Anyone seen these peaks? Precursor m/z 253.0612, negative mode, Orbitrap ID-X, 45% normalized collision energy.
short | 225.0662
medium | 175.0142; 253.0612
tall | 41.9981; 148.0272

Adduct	[M-H]-
Fragments	175.0142 C8H3N2O3-, 148.0272 C7H4N2O2-, 41.9981 CNO-
Neutral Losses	C6H6 (benzene) to 175.0142
Diagnostic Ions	41.9981 = cyanate
Formula	C14H10N2O3
Rdbe	11
Smiles	O=C(Nc1ccc2oc(=O)[nH]c2c1)c1ccccc1
